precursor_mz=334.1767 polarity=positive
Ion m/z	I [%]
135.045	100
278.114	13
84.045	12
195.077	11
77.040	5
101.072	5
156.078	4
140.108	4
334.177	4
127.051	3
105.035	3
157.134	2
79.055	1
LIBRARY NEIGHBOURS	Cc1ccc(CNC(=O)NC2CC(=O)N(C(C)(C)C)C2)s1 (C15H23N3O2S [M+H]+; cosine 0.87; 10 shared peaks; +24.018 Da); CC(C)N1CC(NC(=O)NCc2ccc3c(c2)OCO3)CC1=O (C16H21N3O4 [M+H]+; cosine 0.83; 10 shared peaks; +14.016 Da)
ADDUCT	[M+H]+
CANDIDATE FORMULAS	C10H23N9O2S (-0.4 ppm), C9H25ClFN7O3 (+0.8 ppm), C17H23N3O4 (+1.7 ppm), C10H20FN9O3 (+6.3 ppm); 32 CHNOPSFCl formulas within 10 ppm
FORMULA	C17H23N3O4
FRAGMENTS	278.114 C13H16N3O4+, 135.045 C8H7O2+, 84.045 C4H6NO+
SMILES	CC(C)(C)N1CC(NC(=O)NCc2ccc3c(c2)OCO3)CC1=O
INSTRUMENT	Bruker timsTOF Pro 2
COLLISION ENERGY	stepped 20/40/60 eV
CCS	180.8
